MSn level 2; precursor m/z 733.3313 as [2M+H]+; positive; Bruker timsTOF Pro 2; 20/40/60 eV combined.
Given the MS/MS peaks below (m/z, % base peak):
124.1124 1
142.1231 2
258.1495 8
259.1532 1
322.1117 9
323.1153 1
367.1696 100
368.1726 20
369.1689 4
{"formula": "C18H26N2O4S", "smiles": "CCNS(=O)(=O)c1ccc(CC(=O)N2CCC3(CCCOC3)C2)cc1"}
